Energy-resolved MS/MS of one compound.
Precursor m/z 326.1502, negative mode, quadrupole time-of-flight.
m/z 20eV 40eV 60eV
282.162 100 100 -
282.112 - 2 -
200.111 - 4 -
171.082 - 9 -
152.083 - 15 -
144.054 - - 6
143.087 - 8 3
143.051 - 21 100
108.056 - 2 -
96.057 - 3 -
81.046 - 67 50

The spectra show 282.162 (C17H20N3O-) as the strongest signal at low energy, with 143.051 (C10H7O-) taking its place at high energy.
Q: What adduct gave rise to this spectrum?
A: [M-H]-
Q: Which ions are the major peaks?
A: 282.162 C17H20N3O-, 152.083 C7H10N3O-, 143.051 C10H7O-, 81.046 C4H5N2-
Q: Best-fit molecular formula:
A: C18H21N3O3
Q: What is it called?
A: 2-(1-methyl-1H-pyrazol-5-yl)-2-[2-(1,2,3,4-tetrahydronaphthalen-1-yl)acetamido]acetic acid
Q: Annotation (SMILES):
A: Cn1nccc1C(NC(=O)CC1CCCc2ccccc21)C(=O)O
